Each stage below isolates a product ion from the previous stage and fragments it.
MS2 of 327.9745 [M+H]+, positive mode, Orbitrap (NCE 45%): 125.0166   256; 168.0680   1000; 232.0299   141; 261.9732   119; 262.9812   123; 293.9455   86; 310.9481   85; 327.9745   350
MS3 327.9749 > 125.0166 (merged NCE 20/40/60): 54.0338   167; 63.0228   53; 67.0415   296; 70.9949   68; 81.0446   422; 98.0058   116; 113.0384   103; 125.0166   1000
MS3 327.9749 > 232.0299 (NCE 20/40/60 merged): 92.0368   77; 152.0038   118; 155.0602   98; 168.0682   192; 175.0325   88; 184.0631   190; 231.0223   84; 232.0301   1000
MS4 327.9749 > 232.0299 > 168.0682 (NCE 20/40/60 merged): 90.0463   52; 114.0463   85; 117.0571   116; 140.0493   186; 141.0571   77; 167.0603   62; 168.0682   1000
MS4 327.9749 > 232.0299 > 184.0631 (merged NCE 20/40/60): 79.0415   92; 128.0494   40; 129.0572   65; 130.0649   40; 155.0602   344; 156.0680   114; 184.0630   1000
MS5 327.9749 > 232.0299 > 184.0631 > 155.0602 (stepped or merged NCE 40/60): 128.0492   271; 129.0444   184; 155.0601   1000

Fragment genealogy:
C11H11BrN3O2S+ -(BrH3N)-> C11H8N2O2S+ -(O2S)-> C11H8N2+
C11H11BrN3O2S+ -(BrH3N)-> C11H8N2O2S+ -(OS)-> C11H8N2O+ -(CHO)-> C10H7N2+
1. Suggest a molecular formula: C11H10BrN3O2S
2. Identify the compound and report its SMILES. Brc1cccc(Nc2ccncc2S(N)(=O)=O)c1
